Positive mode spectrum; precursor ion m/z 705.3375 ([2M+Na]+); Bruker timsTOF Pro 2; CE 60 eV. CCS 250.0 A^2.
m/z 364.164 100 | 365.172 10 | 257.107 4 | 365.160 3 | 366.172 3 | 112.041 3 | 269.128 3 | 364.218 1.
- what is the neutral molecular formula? C19H23N3O3
- Compound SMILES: COC1CC(COc2cccnc2)N(C(=O)CCc2ccccn2)C1
